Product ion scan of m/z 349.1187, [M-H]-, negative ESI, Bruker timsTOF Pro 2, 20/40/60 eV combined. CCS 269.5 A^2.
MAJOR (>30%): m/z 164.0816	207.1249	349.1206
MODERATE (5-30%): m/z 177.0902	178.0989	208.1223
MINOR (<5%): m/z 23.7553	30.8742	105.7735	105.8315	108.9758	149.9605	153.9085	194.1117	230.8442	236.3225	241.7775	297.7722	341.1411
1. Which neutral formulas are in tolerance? C15H19ClN6O2 (+0.5 ppm), C14H27N2O2PS2 (+2.3 ppm), C23H20ClF (+6.3 ppm), C14H26Cl2F2O3 (+9.3 ppm); 88 CHNOPSFCl formulas within 10 ppm
2. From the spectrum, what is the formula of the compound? C15H19ClN6O2
3. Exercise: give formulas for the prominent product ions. 207.1249 C10H15N4O-, 178.0989 C9H12N3O-, 164.0816 C8H10N3O-
4. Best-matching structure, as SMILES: c1c(O)nc(N(C)C)nc1C1CCN(C(=O)Cn2cc(Cl)cn2)C1
